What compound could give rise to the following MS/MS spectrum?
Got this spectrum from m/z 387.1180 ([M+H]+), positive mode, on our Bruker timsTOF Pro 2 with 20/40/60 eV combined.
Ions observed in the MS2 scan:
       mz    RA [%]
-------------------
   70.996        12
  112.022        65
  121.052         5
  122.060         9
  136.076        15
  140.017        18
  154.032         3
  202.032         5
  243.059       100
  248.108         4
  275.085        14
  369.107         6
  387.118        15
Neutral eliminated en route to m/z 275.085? C6H5FO
Predicted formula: C20H19FN2O3S
What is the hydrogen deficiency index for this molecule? 12
Any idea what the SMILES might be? c1cc(COc2cccc(F)c2)cc(NC(=O)Cc2csc(C)n2)c1OC
Compound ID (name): N-{5-[(3-fluorophenoxy)methyl]-2-methoxyphenyl}-2-(2-methyl-1,3-thiazol-4-yl)acetamide
